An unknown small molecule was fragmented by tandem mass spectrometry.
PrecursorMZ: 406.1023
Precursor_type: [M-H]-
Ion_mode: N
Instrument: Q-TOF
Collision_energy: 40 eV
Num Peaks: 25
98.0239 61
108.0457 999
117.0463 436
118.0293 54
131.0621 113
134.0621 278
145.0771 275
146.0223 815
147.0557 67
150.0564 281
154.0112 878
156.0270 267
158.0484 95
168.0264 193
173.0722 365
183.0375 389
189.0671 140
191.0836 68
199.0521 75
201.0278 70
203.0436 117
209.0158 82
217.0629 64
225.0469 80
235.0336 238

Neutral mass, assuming [M-H]-: 406.1023 + 1.0073 = 407.1096 Da.
175 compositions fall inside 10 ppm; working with C19H16F3N3O4 (+0.7 ppm; RDBE 12).
Interpreting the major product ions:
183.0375 C8H5F2N2O-, loss of C11H10FNO3
173.0722 C10H9N2O-, loss of C9H6F3NO3
154.0112 C7H2F2NO-, loss of C12H13FN2O3
146.0223 C6H3F3N-, loss of C13H12N2O4
108.0457 C6H6NO-, loss of C13H9F3N2O3
Pretty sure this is CC(=O)N1CC(C(=O)NCC(=O)Nc2ccc(F)c(F)c2F)Oc2ccccc21 - formula checks out as C19H16F3N3O4.
